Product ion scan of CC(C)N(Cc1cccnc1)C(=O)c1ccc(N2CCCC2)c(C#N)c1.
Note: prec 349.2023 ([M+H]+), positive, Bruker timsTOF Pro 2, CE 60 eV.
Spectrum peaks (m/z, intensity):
Major: 94.0662 [C6H8N+] / 129.0456 [C8H5N2+] / 154.0658 [C11H8N+] / 157.0403 [C9H5N2O+] / 171.0923 [C11H11N2+] / 199.0873 [C12H11N2O+] | Moderate: 93.0584 [C6H7N+] / 156.0685 [C10H8N2+]
